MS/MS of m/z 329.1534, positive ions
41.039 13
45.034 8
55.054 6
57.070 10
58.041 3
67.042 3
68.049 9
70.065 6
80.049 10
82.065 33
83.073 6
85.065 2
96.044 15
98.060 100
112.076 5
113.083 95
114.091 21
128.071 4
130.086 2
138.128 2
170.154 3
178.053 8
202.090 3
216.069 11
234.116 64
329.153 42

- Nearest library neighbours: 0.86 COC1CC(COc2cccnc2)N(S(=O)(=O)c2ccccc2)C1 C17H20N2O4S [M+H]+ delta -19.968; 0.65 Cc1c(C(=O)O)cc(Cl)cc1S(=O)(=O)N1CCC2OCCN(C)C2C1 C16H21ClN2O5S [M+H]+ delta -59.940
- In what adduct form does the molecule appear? [M+H]+
- Mass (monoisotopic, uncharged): 328.1457
- So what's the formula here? C15H24N2O4S
- Which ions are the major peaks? 234.116 C10H20NO3S+, 216.069 C9H14NO3S+, 114.091 C6H12NO+, 113.083 C6H11NO+, 98.060 C5H8NO+, 96.044 C5H6NO+, 82.065 C5H8N+, 41.039 C3H5+
- Anyone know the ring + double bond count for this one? 5
- Proposed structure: COC1CC(COc2cccnc2)N(S(=O)(=O)CC(C)C)C1
- Instrument: Orbitrap ID-X, MSn scans merged into one pseudo-MS2
- Which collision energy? merged NCE 20/30/40/60
